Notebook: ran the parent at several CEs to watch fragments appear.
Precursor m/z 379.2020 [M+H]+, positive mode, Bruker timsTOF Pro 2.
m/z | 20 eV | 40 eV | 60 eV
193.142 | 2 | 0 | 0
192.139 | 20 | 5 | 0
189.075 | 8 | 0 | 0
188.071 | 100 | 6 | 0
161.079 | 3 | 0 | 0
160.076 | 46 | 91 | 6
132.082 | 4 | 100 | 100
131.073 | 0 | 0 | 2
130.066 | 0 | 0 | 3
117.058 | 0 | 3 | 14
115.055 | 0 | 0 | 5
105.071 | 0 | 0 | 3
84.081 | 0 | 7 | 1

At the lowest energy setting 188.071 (C11H10NO2+) is the base peak; at the highest, 132.082 (C9H10N+) is.
FRAGMENTS: 192.139 C12H18NO+; 188.071 C11H10NO2+; 160.076 C10H10NO+; 132.082 C9H10N+; 117.058 C8H7N+
FORMULA: C23H26N2O3
SMILES: Cc1ccc(OC2CCN(C(=O)CN3C(=O)CCc4ccccc43)CC2)cc1
